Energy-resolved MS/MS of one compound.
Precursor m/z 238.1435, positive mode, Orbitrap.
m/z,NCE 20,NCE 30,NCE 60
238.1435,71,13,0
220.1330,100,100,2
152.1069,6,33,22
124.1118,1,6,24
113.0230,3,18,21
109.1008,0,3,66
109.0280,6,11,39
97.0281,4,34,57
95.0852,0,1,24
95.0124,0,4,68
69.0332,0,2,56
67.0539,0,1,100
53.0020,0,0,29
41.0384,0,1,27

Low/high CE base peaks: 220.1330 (C13H18NO2+) / 67.0539 (C5H7+).
Which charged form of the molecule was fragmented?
[M+H]+
Which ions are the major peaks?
220.1330 C13H18NO2+; 152.1069 C9H14NO+; 124.1118 C8H14N+; 113.0230 C5H5O3+; 109.1008 C8H13+; 109.0280 C6H5O2+; 97.0281 C5H5O2+; 95.0852 C7H11+
Elemental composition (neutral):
C13H19NO3
Any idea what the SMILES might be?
C1CC1(C(=O)O)C(=O)N1CC2CCCCC2C1
